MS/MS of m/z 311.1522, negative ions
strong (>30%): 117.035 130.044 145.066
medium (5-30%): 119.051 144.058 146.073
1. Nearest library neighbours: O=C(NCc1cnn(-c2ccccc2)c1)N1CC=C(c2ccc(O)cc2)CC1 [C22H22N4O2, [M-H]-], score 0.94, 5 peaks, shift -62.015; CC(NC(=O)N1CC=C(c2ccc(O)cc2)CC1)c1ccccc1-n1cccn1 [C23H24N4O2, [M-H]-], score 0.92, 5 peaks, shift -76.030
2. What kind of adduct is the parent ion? [M-H]-
3. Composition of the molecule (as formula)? C17H20N4O2
4. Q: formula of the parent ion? C17H19N4O2-
5. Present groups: phenol; urea; benzene ring; imidazole
6. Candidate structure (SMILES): O=C(NCCn1ccnc1)N1CC=C(c2ccc(O)cc2)CC1
7. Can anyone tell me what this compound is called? 4-(4-hydroxyphenyl)-N-[2-(1H-imidazol-1-yl)ethyl]-1,2,3,6-tetrahydropyridine-1-carboxamide
8. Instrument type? Bruker timsTOF Pro 2
9. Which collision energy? 60 eV
10. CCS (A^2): 189.8
